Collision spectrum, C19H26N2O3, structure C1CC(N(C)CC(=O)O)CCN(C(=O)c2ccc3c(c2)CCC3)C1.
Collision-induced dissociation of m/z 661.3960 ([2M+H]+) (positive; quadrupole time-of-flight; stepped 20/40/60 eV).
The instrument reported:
147.0705 16
242.1533 9 C16H20NO+
331.2019 100 C19H27N2O3+
